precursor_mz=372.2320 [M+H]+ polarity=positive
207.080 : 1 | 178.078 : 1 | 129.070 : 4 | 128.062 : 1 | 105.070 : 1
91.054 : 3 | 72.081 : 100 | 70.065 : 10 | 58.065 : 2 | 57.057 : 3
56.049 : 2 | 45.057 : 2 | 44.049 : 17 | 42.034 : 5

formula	C26H29NO
diagnostic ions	58.065 = dimethyliminium
np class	Shikimates and Phenylpropanoids / Flavonoids / Chalcones
smiles	CCC(=C(c1ccccc1)c1ccc(OCCN(C)C)cc1)c1ccccc1
name	tamoxifen
reported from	Streptomyces nigra, Aspergillus sclerotiorum
instrument	Orbitrap ID-X
collision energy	NCE 60%
